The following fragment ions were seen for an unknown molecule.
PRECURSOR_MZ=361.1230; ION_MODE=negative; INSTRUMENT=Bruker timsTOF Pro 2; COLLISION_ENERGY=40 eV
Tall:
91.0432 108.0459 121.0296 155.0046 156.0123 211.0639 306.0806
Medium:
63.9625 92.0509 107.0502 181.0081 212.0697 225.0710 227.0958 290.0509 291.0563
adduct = [M-H]-
formula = C18H22N2O4S
smiles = COc1ccc(OC)c(CNc2cccc(S(=O)(=O)NC3CC3)c2)c1
name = N-cyclopropyl-3-{[(2,5-dimethoxyphenyl)methyl]amino}benzene-1-sulfonamide
